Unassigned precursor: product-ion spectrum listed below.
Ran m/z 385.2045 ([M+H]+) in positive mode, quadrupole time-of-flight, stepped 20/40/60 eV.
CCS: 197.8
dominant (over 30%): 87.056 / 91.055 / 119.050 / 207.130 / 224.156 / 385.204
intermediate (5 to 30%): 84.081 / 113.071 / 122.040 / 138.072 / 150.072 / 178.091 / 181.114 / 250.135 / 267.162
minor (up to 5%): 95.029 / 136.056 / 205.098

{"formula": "C21H25FN4O2", "smiles": "O=C(NCCN1CCN(c2ccc(F)cc2)CC1)NC1COc2ccccc21"}
